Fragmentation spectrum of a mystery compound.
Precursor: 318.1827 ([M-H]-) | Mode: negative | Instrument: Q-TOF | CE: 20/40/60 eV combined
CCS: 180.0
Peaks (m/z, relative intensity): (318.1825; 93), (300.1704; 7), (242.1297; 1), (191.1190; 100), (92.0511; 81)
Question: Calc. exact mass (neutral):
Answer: 319.1896
Question: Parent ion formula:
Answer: C17H24N3O3-
Question: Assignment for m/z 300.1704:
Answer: C17H22N3O2-
Question: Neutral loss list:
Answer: H2O (water) to 300.1704
Question: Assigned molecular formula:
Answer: C17H25N3O3
Question: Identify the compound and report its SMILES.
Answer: CC(C)CNC(=O)c1ccccc1NC(=O)CN1CCOCC1
Question: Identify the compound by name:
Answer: N-(2-methylpropyl)-2-[2-(morpholin-4-yl)acetamido]benzamide
